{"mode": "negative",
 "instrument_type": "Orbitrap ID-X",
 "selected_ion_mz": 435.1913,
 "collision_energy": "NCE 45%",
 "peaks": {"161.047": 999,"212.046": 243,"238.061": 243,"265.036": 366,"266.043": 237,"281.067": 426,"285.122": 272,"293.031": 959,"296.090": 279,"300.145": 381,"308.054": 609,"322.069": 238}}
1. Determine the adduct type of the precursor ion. [M-H]-
2. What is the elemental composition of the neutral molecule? C25H28N2O5
3. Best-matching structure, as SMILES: COc1ccc(-c2c(NC(=O)CN3CCC(C)CC3)oc3ccccc3c2=O)cc1OC
